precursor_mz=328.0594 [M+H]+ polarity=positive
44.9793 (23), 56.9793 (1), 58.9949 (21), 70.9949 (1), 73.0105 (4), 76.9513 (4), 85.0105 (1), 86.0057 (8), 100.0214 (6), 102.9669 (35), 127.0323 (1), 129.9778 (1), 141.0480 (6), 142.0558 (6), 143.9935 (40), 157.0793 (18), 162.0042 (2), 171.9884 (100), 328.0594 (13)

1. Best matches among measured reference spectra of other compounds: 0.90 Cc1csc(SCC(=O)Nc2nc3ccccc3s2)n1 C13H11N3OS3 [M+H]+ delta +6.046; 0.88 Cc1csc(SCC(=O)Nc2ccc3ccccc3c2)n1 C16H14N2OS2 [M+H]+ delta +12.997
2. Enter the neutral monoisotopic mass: 327.0534
3. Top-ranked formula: C13H17N3OS3
4. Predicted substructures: amide, thioether, thiazole
5. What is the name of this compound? N-(4-tert-butyl-1,3-thiazol-2-yl)-2-[(4-methyl-1,3-thiazol-2-yl)sulfanyl]acetamide
6. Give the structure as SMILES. Cc1csc(SCC(=O)Nc2nc(C(C)(C)C)cs2)n1
7. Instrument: Orbitrap ID-X, MSn scans merged into one pseudo-MS2
8. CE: stepped or merged NCE 15/20/40/60
